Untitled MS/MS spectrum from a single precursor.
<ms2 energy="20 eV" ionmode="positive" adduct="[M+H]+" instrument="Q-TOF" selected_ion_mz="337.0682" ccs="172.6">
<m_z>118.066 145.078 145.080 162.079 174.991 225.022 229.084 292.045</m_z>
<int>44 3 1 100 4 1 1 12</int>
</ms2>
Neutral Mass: 336.0602
Fragments: 292.045 C14H14NO2S2+, 162.079 C9H10N2O+, 118.066 C8H8N+
Neutral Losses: CH3NO (formamide (or NH3 + CO)) to 292.045
Formula: C15H16N2O3S2
Rdbe: 9
Groups: amide; aniline nitrogen; sulfonamide; benzene ring; thiophene
Smiles: c1cc(S(=O)(=O)N2CC(C(N)=O)c3ccccc32)sc1CC
